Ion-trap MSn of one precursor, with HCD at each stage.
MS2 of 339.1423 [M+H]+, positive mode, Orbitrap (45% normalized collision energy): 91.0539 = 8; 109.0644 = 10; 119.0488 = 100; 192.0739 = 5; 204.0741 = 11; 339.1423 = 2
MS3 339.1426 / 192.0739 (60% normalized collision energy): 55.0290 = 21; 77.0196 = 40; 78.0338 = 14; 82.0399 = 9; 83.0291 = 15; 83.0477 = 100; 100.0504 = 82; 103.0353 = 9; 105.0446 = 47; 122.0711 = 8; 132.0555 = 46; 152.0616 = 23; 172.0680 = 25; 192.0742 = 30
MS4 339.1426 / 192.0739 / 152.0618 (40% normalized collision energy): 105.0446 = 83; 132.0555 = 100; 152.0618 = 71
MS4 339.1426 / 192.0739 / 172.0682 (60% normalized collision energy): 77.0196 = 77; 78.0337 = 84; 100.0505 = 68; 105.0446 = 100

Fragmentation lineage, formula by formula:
C16H18F3N4O+, minus C9H9NO gives C7H9F3N3+, minus F2H2 gives C7H7FN3+
C16H18F3N4O+, minus C9H9NO gives C7H9F3N3+, minus FH gives C7H8F2N3+
1. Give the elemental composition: C16H17F3N4O
2. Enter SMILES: Cc1cccc(C(=O)NCc2nnc3n2CCC(C(F)(F)F)C3)c1
